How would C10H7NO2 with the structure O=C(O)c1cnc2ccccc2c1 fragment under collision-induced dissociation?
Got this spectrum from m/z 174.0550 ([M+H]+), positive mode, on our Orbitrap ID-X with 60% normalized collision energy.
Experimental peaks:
51.023/26; 53.039/24; 75.023/25; 77.039/212 C6H5+; 91.054/98; 95.049/302; 101.039/36; 102.047/44; 103.055/471; 119.050/111;
128.050/803 C9H6N+; 129.058/61 C9H7N+; 130.066/926 C9H8N+; 146.061/999 C9H8NO+; 174.056/77 C10H8NO2+
